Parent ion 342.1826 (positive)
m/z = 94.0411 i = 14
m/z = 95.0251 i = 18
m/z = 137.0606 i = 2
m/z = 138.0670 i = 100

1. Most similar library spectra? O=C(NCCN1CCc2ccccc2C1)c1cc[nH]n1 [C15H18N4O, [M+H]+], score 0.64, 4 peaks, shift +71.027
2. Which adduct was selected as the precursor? [M+H]+
3. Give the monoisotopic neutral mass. 341.1739
4. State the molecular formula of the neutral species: C19H23N3O3
5. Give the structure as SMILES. C1CCCC1n1nccc1C(=O)N1CCOc2cc(OC)ccc2C1
6. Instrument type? Bruker timsTOF Pro 2
7. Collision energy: 40 eV
